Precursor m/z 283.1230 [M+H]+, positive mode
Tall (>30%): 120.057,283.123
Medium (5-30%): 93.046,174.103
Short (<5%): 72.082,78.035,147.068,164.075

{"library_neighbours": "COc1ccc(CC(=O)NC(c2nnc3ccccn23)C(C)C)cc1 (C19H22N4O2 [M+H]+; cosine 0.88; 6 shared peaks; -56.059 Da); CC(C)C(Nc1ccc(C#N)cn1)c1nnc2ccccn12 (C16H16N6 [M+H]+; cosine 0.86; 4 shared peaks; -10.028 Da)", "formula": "C12H18N4O2S", "smiles": "CCS(=O)(=O)NC(c1nnc2ccccn12)C(C)C", "instrument": "Bruker timsTOF Pro 2", "collision_energy": "20/40/60 eV combined", "ccs": "160.6"}
